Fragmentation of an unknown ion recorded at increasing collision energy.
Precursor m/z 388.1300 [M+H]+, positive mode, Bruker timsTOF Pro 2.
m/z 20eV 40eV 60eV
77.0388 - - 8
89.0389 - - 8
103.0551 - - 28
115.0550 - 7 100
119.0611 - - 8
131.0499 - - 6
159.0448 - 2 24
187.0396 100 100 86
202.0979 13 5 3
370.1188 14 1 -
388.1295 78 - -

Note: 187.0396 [C11H7O3+] is the top peak at low CE, replaced by 115.0550 [C9H7+] once the energy is high.
{"fragments": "370.1188 C22H16N3O3+; 202.0979 C11H12N3O+; 187.0396 C11H7O3+; 159.0448 C10H7O2+; 115.0550 C9H7+; 103.0551 C8H7+", "formula": "C22H17N3O4", "smiles": "Cc1cc(=O)[nH]c(-c2cccc(NC(=O)c3c(C)c4ccccc4oc3=O)c2)n1"}
